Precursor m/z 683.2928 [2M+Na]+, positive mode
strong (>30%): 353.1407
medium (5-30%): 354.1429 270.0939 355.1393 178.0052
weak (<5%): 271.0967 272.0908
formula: C17H22N4OS
fragments: 353.1407 C17H22N4NaOS+, 178.0052 C5H5N3NaOS+
smiles: Cn1cnnc1SCC(=O)N1CCC(Cc2ccccc2)CC1
instrument: Bruker timsTOF Pro 2
collision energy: 60 eV
ccs: 268.9
